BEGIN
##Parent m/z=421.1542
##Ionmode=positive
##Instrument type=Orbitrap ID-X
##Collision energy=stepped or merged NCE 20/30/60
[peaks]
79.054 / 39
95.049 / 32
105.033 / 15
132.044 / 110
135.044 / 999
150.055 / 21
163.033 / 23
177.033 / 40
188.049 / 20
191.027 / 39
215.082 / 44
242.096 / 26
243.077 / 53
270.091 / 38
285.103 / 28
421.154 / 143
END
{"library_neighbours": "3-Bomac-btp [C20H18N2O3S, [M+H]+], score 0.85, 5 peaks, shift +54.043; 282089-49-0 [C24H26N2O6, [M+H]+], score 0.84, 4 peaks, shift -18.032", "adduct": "[M+H]+", "formula": "C19H24N4O5S", "diagnostic_ions": "135.044 = methylenedioxybenzyl or methoxybenzoyl", "groups": "amide, sulfonamide, benzene ring, piperidine, imidazole", "smiles": "CCn1cnc(S(=O)(=O)N2CCC(C(=O)NCc3ccc4c(c3)OCO4)CC2)c1", "name": "N-[(2H-1,3-BENZODIOXOL-5-YL)METHYL]-1-[(1-ETHYL-1H-IMIDAZOL-4-YL)SULFONYL]PIPERIDINE-4-CARBOXAMIDE"}
